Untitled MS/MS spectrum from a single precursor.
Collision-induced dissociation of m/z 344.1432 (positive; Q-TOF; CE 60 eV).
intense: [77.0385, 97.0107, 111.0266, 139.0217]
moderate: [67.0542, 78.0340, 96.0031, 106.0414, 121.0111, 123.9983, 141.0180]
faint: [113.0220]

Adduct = [M+H]+
Neutral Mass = 343.1354
Formula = C18H21N3O2S
Rdbe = 10
Groups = amide, pyridine, piperidine, thiophene
Smiles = CCc1ccsc1C(=O)N1CCC(NC(=O)c2cccnc2)CC1
Name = N-[1-(3-ethylthiophene-2-carbonyl)piperidin-4-yl]pyridine-3-carboxamide
